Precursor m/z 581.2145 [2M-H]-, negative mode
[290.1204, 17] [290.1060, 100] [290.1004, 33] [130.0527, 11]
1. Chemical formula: C15H17NO5
2. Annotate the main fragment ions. 290.1060 C15H16NO5-, 130.0527 C5H8NO3-
3. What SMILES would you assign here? O=C(O)C1CN(C(=O)Cc2ccc3c(c2)CCO3)CCO1
4. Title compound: 4-[2-(2,3-dihydro-1-benzofuran-5-yl)acetyl]morpholine-2-carboxylic acid
5. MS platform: Bruker timsTOF Pro 2
6. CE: 20 eV
7. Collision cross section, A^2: 228.5
